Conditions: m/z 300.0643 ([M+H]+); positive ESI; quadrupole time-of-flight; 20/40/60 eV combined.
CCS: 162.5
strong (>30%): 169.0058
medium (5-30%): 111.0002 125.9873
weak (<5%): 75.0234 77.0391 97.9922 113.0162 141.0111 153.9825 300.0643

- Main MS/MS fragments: 169.0058 C8H6ClO2+, 153.9825 C7H3ClO2+, 125.9873 C6H3ClO+, 111.0002 C6H4Cl+
- Looking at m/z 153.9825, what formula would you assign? C7H3ClO2+
- Give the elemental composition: C13H14ClNO5
- Structure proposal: COc1cc(Cl)ccc1C(=O)N1CCOC(C(=O)O)C1
